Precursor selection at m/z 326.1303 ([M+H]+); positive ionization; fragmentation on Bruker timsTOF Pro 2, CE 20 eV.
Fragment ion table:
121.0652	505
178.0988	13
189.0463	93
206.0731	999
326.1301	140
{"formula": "C18H16FN3O2", "smiles": "CC(NC(=O)c1c[nH]nc1-c1ccccc1F)c1cccc(O)c1", "name": "3-(2-fluorophenyl)-N-[1-(3-hydroxyphenyl)ethyl]-1H-pyrazole-4-carboxamide"}
